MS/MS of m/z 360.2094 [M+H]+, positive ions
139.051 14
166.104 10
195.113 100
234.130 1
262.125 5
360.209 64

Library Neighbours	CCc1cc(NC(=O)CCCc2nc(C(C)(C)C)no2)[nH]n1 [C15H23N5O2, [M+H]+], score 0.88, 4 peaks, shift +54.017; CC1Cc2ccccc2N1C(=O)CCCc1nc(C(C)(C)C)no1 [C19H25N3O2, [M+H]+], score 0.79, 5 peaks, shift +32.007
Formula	C20H26FN3O2
Fragments	195.113 C10H15N2O2+, 166.104 C10H13FN+, 139.051 C6H7N2O2+
Groups	amide; benzene ring; aryl fluoride
Smiles	Cc1ccc(F)c2c1N(C(=O)CCCc1nc(C(C)(C)C)no1)CCC2
Instrument	Bruker timsTOF Pro 2
Collision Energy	20 eV
Ccs	188.2
